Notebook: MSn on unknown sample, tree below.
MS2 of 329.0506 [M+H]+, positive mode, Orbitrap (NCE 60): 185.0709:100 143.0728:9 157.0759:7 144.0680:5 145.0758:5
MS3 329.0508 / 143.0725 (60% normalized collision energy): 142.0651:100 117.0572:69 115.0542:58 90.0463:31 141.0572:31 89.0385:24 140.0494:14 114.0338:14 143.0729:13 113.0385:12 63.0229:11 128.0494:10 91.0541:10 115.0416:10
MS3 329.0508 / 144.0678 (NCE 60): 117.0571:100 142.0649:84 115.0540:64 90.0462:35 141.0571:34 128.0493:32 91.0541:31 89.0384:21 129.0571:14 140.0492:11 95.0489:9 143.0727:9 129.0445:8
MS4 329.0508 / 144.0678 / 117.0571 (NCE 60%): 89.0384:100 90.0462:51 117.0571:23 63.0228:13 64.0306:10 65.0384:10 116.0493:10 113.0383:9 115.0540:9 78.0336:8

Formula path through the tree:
C17H14ClN2OS+, minus C8H6ClOS gives C9H8N2+, minus CHN gives C8H7N+
Formula: C17H13ClN2OS
Smiles: O=C(CSc1ccc(Cl)cc1)Nc1cccc2ncccc12
